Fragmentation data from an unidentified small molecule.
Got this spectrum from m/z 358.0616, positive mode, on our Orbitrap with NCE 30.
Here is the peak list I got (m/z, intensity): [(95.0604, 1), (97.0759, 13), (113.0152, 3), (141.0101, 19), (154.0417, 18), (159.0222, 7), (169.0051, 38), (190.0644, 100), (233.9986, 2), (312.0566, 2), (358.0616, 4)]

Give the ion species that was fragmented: [M+H]+
Give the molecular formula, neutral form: C14H16ClN3O4S
Tentative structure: n1(C)ncc(C)c1S(=O)(=O)N(C)C(C(=O)O)c1ccccc1Cl
